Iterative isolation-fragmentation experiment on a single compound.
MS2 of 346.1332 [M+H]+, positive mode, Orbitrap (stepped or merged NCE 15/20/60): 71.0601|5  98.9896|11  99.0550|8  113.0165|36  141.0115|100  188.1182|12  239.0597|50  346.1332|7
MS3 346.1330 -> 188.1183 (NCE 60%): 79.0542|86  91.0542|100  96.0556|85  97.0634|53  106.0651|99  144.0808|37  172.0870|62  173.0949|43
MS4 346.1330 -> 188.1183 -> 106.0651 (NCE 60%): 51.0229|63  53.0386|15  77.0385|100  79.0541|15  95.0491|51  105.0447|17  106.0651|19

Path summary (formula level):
C16H20N5O2S+ -(C5H6N2O2S)-> C11H14N3+ -(C4H6N2)-> C7H8N+
1. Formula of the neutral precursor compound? C16H19N5O2S
2. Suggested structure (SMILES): CC(CC(=O)Nc1ccccc1C)=NNC(=O)Cc1csc(N)n1
